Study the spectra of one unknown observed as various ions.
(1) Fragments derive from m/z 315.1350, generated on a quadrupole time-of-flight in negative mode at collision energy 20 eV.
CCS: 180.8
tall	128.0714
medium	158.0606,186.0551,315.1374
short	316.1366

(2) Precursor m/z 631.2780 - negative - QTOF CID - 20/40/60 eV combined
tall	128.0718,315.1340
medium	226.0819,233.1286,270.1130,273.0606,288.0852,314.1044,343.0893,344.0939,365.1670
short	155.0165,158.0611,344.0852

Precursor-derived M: 316.1423 from 315.1350 as [M-H]-; 316.1426 from 631.2780 as [2M-H]-.
Question: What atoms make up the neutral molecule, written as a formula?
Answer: C17H20N2O4
Question: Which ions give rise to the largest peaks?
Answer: from the [2M-H]- precursor, 315.1340 C17H19N2O4-, 270.1130 C16H16NO3-, 233.1286 C13H17N2O2-, 158.0611 C10H8NO-, 128.0718 C6H10NO2-
Question: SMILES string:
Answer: COc1ccc2[nH]cc(CC(=O)N3CCCCC3C(=O)O)c2c1
